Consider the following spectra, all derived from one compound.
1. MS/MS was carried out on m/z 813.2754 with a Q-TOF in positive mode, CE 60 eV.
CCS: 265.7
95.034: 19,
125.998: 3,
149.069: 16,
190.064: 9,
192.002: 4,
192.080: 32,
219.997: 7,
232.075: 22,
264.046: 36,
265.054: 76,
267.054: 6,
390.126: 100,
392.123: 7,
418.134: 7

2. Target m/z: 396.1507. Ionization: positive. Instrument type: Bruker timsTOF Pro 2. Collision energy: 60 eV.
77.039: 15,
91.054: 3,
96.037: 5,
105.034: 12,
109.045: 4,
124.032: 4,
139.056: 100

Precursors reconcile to 395.1431 from 813.2754 as [2M+Na]+; 395.1434 from 396.1507 as [M+H]+.
Question: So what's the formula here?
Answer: C17H22FN5O3S
Question: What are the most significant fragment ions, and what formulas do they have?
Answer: from the [M+H]+ precursor, 139.056 C8H8FO+; 109.045 C7H6F+; 105.034 C7H5O+; 96.037 C6H5F+; 77.039 C6H5+
Question: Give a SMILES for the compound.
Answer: C1CCOC1Cn1nnnc1SCC(=O)N(C)Cc1ccc(OC)c(F)c1
